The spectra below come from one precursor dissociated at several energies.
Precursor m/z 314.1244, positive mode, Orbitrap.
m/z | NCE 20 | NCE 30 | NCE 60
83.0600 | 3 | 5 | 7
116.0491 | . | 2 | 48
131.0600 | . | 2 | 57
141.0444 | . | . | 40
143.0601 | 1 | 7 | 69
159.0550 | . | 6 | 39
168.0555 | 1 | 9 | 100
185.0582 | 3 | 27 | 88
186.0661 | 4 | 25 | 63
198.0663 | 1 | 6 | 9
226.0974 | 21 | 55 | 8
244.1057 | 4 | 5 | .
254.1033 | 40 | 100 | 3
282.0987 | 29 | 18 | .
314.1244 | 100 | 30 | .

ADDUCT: [M+H]+
FRAGMENTS: 282.0987 C14H12N5O2+; 254.1033 C13H12N5O+
FORMULA: C15H15N5O3
SMILES: CCC(C(=O)OC)n1cnc2c(nnn2-c2ccccc2)c1=O
